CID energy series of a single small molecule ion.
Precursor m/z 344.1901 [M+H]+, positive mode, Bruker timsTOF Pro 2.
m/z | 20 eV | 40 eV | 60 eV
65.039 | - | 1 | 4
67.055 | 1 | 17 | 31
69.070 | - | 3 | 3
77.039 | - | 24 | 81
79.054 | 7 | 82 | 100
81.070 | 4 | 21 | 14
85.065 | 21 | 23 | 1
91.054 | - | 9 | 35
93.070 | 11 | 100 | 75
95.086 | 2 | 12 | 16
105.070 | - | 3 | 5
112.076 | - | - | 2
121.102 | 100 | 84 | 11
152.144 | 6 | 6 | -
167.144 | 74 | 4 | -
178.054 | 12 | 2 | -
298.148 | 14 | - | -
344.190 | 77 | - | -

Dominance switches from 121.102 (C9H13+) to 79.054 (C6H7+) across the collision energy range.
Which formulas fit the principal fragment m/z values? 298.148 C15H24NO3S+; 178.054 C6H12NO3S+; 167.144 C11H19O+; 121.102 C9H13+; 95.086 C7H11+; 93.070 C7H9+; 91.054 C7H7+; 85.065 C5H9O+. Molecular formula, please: C17H29NO4S. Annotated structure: C1CCC2(CC1)C(OCC)CC2N(C)C(=O)C1CCS(=O)(=O)C1.
